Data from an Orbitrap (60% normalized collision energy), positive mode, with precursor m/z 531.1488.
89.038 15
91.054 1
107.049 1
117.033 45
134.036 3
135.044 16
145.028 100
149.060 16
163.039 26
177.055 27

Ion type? [M+H]+. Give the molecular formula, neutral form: C26H26O12. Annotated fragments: 177.055 C10H9O3+; 163.039 C9H7O3+; 149.060 C9H9O2+; 145.028 C9H5O2+; 117.033 C8H5O+. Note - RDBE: 14. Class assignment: Organooxygen compounds / Alcohols and polyols. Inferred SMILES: COc1ccc(C=CC(=O)OC2C(O)CC(O)(C(=O)O)CC2OC(=O)C=Cc2ccc(O)c(O)c2)cc1O.
